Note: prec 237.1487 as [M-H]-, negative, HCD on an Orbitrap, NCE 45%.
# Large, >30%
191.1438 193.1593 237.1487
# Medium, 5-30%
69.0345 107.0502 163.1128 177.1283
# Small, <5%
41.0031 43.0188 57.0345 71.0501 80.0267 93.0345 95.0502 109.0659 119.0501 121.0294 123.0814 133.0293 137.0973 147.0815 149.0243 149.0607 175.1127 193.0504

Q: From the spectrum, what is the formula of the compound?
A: C14H22O3
Q: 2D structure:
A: CC1(C)CCCC2(C)C=C(C(=O)O)C(O)CC12
